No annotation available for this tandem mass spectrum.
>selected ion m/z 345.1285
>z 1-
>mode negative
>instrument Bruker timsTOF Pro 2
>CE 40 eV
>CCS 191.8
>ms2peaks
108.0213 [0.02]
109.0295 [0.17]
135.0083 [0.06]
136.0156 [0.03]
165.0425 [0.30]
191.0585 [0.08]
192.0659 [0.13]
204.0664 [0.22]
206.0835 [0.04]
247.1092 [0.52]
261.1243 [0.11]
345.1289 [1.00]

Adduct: [M-H]-
Neutral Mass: 346.1351
Formula: C18H22N2O3S
Smiles: O=C(NCC1CCN(Cc2cccs2)CC1)c1ccc(O)cc1O
